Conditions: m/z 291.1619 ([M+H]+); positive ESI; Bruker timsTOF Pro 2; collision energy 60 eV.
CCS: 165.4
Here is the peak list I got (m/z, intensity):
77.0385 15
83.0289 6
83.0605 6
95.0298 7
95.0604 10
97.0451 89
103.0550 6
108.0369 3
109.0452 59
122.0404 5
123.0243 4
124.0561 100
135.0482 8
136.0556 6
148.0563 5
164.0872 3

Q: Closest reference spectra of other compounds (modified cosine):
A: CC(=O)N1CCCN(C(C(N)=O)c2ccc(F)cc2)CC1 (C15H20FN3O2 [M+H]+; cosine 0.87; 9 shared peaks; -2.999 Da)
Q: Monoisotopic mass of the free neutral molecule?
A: 290.1543
Q: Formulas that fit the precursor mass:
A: C15H19FN4O (+1.2 ppm), C9H21F3N4O3 (-6.7 ppm), C17H22O4 (+9.7 ppm); 17 CHNOPSFCl formulas within 10 ppm
Q: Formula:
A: C15H19FN4O
Q: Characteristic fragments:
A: 109.0452 = fluorobenzyl; 77.0385 = phenyl
Q: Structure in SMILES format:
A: Cc1cnn(CC(C)NC(C(N)=O)c2ccc(F)cc2)c1
